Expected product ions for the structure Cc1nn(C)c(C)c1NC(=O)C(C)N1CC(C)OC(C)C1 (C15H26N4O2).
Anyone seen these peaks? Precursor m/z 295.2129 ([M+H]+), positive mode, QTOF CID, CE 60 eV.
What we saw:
67.0535/4 [C5H7+] 70.0655/19 [C4H8N+] 79.0538/5 [C6H7+] 81.0570/5 [C5H7N+] 82.0652/7 [C5H8N+]
84.0808/73 [C5H10N+] 86.0964/5 [C5H12N+] 94.0653/5 [C6H8N+] 95.0604/5 [C5H7N2+] 96.0810/18 [C6H10N+]
98.0966/15 [C6H12N+] 100.0753/13 [C5H10NO+] 100.1119/4 [C6H14N+] 109.0761/19 [C6H9N2+] 114.0913/12 [C6H12NO+]
124.0883/4 [C6H10N3+] 124.1122/19 [C8H14N+] 142.1228/100 [C8H16NO+]
